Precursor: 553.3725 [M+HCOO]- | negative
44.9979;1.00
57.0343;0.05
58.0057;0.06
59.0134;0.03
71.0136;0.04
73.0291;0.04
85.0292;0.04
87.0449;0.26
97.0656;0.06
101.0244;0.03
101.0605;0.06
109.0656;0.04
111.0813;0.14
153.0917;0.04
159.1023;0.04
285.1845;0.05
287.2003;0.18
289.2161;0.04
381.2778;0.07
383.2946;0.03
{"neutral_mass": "508.3764", "formula": "C30H52O6", "fragments": "381.2778 C26H37O2-, 287.2003 C19H27O2-, 285.1845 C19H25O2-, 111.0813 C7H11O-, 101.0605 C5H9O2-, 97.0656 C6H9O-, 87.0449 C4H7O2-, 58.0057 C2H2O2-", "np_class": "Terpenoids > Triterpenoids > Lanostane, Tirucallane and Euphane triterpenoids", "smiles": "C1(C(CO)CCC(O)C(C)(C)O)CCC2(C)C3=C(CC(O)C12C)C1(C)CC(O)C(O)C(C)(C)C1CC3", "name": "Fasciculol C", "reported_from": "Hypholoma fasciculare, Hypholoma lateritium", "instrument": "Orbitrap ID-X", "collision_energy": "NCE 60"}
